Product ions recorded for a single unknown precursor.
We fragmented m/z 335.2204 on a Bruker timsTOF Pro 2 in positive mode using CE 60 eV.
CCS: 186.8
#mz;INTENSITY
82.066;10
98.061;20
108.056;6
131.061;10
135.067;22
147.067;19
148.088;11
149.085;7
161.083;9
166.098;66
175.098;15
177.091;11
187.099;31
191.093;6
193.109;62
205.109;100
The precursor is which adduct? [M+H]+
Best-fit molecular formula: C16H26N6O2
Q: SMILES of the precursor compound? CN(C)CC1CC(O)CN1c1cc(N2CC(CC(N)=O)C2)ncn1
Give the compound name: 2-(1-{6-[(2R,4R)-2-[(dimethylamino)methyl]-4-hydroxypyrrolidin-1-yl]pyrimidin-4-yl}azetidin-3-yl)acetamide
